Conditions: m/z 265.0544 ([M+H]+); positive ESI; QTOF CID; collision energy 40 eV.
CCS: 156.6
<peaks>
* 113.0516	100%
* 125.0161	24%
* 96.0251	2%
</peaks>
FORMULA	C13H10ClFN2O
PRECURSOR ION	C13H11ClFN2O+
FRAGMENTS	113.0516 C5H6FN2+
RDBE	9
SMILES	O=C(Cc1ccccc1Cl)Nc1ccncc1F
